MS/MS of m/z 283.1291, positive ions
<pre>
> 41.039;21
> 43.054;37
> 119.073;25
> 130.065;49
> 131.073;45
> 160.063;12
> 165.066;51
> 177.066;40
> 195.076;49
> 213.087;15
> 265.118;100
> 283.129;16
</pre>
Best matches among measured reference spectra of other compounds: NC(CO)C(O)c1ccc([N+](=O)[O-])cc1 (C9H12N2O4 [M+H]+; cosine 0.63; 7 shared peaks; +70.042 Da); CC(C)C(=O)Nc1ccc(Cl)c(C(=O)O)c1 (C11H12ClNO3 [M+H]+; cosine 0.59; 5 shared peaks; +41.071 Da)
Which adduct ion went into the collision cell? [M+H]+
How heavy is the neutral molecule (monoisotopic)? 282.1216
Candidate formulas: C12H24FO2PS (-0.1 ppm), C13H18N2O5 (+0.9 ppm), C11H20F2N2O2S (+1.7 ppm), C14H14N6O (-3.8 ppm), C8H19ClN6O3 (+3.9 ppm); 13 CHNOPSFCl formulas within 5 ppm
State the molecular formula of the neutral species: C13H18N2O5
Assigned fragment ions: 265.118 C13H17N2O4+, 195.076 C9H11N2O3+, 177.066 C9H9N2O2+, 165.066 C8H9N2O2+, 131.073 C9H9N+, 130.065 C9H8N+, 119.073 C8H9N+, 43.054 C3H7+
Which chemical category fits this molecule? Benzene and substituted derivatives
What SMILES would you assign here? [O-][N+](=O)c1ccc(C(O)C(CO)NC(=O)C(C)C)cc1
What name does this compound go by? Corynecin III
Instrument: Orbitrap ID-X, MSn scans merged into one pseudo-MS2
Collision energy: merged NCE 15/20/40/60
